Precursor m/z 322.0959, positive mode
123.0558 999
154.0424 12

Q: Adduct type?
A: [M+H]+
Q: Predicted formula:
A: C15H16ClN3O3
Q: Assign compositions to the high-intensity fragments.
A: 123.0558 C6H7N2O+
Q: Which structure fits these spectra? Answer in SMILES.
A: Cc1cc(C(=O)NC(Cc2cccc(Cl)c2)C(=O)O)nn1C
Q: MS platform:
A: Bruker timsTOF Pro 2
Q: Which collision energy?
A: 40 eV
Q: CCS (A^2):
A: 170.9
